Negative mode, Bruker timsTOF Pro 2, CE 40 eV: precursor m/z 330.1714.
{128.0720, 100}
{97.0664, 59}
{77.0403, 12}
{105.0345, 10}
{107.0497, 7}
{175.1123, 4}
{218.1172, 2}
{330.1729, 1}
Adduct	[M-H]-
Candidate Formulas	C19H25NO4 (+1.0 ppm), C17H27F2NOS (+1.6 ppm), C20H26FNS (+5.1 ppm), C10H24F3N7S (+6.3 ppm), C15H21N7O2 (+9.1 ppm); 28 CHNOPSFCl formulas within 10 ppm
Formula	C19H25NO4
Fragments	175.1123 C12H15O-, 128.0720 C6H10NO2-, 107.0497 C7H7O-, 105.0345 C7H5O-, 97.0664 C6H9O-, 77.0403 C6H5-
Smiles	O=C(O)C1CCCN(C(=O)C(OC2CCCC2)c2ccccc2)C1
